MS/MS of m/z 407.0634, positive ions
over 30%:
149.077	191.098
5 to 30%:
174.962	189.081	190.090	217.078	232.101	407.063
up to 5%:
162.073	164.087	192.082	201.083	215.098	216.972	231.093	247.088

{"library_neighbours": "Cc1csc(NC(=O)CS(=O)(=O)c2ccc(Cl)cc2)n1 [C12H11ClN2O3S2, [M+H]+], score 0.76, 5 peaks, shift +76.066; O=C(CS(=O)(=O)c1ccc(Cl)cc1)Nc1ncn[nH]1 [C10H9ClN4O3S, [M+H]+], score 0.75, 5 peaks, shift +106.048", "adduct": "[M+H]+", "neutral_mass": "406.0554", "formula": "C19H16ClFN2O3S", "groups": "sulfone; benzene ring; aryl fluoride; aryl chloride", "smiles": "Cc1ccc(F)cc1C1(c2noc(CS(=O)(=O)c3ccc(Cl)cc3)n2)CC1", "instrument": "Bruker timsTOF Pro 2", "collision_energy": "20 eV", "ccs": "193.4"}
